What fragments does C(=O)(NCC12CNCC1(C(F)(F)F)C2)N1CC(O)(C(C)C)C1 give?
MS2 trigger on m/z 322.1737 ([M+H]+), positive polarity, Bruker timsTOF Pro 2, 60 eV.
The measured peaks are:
{164.0692, 100} "C7H9F3N+",
{144.0629, 27},
{98.0970, 40} "C6H12N+",
{97.0454, 21},
{94.0659, 83},
{81.0706, 17} "C6H9+",
{80.0502, 29},
{79.0550, 20}
